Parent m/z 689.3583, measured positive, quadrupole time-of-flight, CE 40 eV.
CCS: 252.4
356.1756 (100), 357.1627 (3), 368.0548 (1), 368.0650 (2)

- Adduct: [2M+Na]+
- What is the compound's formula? C18H24FN3O2
